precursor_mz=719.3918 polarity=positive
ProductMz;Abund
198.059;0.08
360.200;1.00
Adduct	[2M+H]+
Formula	C21H29NO2S
Fragments	360.200 C21H30NO2S+; 198.059 C9H12NO2S+
Rdbe	8
Smiles	CC(NC(=O)Cc1ccc(S(C)=O)cc1)C12CC3CC(CC(C3)C1)C2
Instrument	Bruker timsTOF Pro 2
Collision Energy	40 eV
Ccs	270.6
